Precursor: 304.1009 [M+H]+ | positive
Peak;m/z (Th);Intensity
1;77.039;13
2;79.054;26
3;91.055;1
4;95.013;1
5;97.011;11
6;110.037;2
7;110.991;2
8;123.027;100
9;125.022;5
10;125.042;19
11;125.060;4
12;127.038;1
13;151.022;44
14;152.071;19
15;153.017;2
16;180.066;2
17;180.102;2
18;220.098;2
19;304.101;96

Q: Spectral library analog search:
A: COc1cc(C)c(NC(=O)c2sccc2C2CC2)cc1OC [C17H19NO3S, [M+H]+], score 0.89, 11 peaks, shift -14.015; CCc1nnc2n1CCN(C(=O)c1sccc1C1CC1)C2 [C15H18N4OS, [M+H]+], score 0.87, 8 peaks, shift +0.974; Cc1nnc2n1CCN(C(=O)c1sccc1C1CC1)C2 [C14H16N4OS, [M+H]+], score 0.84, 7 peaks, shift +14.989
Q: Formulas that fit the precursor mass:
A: C11H12F3N5O2 (-2.3 ppm), C16H17NO3S (+2.3 ppm), C11H18ClN5OS (+5.2 ppm); 45 CHNOPSFCl formulas within 10 ppm
Q: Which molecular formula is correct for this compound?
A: C16H17NO3S
Q: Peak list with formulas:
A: 151.022 C8H7OS+, 123.027 C7H7S+, 79.054 C6H7+
Q: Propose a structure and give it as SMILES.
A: O=C(Nc1ccc(OC)c(OC)c1)c1sccc1C1CC1
Q: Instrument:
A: Bruker timsTOF Pro 2
Q: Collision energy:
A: stepped 20/40/60 eV
Q: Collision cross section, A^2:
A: 169.3
